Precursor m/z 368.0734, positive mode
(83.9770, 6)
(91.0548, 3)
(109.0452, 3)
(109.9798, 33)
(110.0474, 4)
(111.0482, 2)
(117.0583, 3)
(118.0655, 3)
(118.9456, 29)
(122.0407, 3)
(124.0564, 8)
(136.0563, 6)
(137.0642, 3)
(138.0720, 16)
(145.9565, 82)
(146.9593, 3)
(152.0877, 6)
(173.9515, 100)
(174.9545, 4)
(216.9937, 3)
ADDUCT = [M+H]+
CANDIDATE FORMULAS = C10H15ClF5N5S (+1.2 ppm), C17H16Cl2FN3O (+1.8 ppm), C14H20F2NO2PS2 (+5.5 ppm); 136 CHNOPSFCl formulas within 10 ppm
FORMULA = C17H16Cl2FN3O
SMILES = CC1CN(c2ccccc2F)CCN1C(=O)c1c(Cl)cncc1Cl
INSTRUMENT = Bruker timsTOF Pro 2
COLLISION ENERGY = 60 eV
CCS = 179.4
